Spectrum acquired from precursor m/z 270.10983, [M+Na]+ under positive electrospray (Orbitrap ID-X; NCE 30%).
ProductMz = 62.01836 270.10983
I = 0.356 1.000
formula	C14H17NO3
rdbe	7
